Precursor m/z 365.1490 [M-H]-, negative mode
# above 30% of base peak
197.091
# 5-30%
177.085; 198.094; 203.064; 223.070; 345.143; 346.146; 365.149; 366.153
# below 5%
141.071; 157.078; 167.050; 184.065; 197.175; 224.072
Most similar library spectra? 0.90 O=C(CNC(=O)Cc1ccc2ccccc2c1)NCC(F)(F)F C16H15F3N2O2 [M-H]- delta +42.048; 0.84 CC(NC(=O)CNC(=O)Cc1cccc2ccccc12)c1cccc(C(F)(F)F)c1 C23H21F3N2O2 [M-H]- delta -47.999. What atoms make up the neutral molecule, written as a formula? C19H21F3N2O2. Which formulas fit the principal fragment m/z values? 345.143 C19H19F2N2O2-, 223.070 C8H10F3N2O2-, 203.064 C8H9F2N2O2-, 197.091 C7H12F3N2O-, 177.085 C7H11F2N2O-, 167.050 C12H7O-, 141.071 C11H9-. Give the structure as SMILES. CC(C)C(NC(=O)Cc1cccc2ccccc12)C(=O)NCC(F)(F)F. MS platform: Bruker timsTOF Pro 2. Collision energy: 20 eV. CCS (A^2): 183.5.
